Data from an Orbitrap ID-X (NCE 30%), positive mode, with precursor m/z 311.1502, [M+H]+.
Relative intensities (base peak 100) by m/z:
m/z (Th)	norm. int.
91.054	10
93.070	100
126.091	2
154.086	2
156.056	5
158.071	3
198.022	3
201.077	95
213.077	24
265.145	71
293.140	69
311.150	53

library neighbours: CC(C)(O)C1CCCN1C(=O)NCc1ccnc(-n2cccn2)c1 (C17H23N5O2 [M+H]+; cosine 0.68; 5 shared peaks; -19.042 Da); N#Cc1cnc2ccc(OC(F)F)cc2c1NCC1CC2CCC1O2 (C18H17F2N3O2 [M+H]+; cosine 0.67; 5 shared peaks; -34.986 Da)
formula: C17H18N4O2
fragments: 265.145 C16H17N4+; 201.077 C10H9N4O+; 93.070 C7H9+
smiles: O=C(c1ccnc(-c2ccccn2)n1)N1CCC2CCC(O)C21
